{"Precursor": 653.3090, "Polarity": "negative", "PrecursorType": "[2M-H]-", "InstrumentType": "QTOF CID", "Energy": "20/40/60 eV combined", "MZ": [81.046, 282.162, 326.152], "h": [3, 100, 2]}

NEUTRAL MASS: 327.1583
FORMULA: C18H21N3O3
FRAGMENTS: 282.162 C17H20N3O-
SMILES: Cc1cnn(C2CCCN(C(=O)c3ccc(CC(=O)O)cc3)C2)c1
